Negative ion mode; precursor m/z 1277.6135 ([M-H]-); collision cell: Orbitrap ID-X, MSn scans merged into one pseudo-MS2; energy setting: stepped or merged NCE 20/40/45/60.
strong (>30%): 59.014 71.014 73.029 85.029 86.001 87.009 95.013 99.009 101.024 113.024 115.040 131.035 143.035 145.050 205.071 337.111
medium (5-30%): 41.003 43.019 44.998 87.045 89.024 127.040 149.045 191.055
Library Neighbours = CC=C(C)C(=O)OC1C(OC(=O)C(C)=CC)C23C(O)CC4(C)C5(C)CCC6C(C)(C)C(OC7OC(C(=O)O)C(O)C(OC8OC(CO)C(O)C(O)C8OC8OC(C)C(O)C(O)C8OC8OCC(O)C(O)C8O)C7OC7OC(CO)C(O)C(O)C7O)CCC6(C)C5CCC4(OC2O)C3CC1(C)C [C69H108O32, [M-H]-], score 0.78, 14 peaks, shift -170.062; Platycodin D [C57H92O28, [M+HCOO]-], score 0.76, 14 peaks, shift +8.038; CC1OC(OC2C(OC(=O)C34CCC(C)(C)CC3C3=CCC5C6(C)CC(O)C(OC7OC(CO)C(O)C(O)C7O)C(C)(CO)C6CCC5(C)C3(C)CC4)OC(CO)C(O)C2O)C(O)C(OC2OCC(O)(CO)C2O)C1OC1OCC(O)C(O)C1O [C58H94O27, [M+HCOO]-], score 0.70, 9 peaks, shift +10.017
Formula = C61H98O28
Fragments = 205.071 C8H13O6-; 143.035 C6H7O4-; 87.009 C3H3O3-
Class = Prenol lipids / Terpene glycosides
Smiles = CC(=O)OC1CC2(C)C3(C)CCC4C(C)(C)C(OC5OC(C(=O)O)C(O)C(OC6OC(CO)C(O)C(O)C6OC6OC(C)C(O)C(O)C6OC6OCC(O)(CO)C6O)C5OC5OC(CO)C(O)C(O)C5O)CCC4(C)C3CCC23OCC12CCC(C)(C)CC23
